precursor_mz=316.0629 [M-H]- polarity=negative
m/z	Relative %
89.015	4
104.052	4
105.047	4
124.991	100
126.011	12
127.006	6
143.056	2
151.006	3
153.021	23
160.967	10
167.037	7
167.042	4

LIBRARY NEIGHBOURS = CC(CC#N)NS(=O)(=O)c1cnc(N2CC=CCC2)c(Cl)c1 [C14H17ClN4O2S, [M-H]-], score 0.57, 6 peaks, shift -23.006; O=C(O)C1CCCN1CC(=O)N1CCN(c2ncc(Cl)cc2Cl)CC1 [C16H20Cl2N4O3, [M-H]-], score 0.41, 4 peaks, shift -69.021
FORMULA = C13H17Cl2N3O2
SMILES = CCC(C(=O)O)N1CCN(c2ncc(Cl)cc2Cl)CC1
NAME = 2-[4-(3,5-dichloropyridin-2-yl)piperazin-1-yl]butanoic acid
INSTRUMENT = Bruker timsTOF Pro 2
COLLISION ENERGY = 60 eV
CCS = 177.8
